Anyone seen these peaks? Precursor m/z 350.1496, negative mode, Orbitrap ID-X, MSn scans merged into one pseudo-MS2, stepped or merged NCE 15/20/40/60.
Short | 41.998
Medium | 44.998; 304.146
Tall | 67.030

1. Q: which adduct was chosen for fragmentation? [M+HCOO]-
2. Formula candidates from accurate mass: C8H21F2N5O5 (+1.1 ppm), C13H24ClN3O3 (+2.5 ppm), C11H20F5N3O (-4.1 ppm), C19H19N3O (-4.6 ppm); 10 CHNOPSFCl formulas within 5 ppm
3. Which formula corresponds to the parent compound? C19H19N3O
4. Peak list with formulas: 304.146 C19H18N3O-; 67.030 C3H3N2-; 41.998 CNO-
5. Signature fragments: 41.998 = cyanate
6. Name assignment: N-[3-(1H-imidazol-1-yl)propyl][1,1'-biphenyl]-4-carboxamide
7. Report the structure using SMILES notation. c1(C(=O)NCCCn2ccnc2)ccc(-c2ccccc2)cc1
